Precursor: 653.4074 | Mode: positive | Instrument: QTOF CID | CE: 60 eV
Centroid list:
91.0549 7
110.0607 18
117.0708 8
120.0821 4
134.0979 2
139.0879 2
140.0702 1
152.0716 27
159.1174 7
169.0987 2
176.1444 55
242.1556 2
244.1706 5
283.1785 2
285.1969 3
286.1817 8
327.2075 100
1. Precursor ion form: [2M+H]+
2. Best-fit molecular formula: C20H26N2O2
3. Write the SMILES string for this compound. Cc1noc(C)c1CCC(=O)N1CC(c2ccccc2)(C(C)C)C1
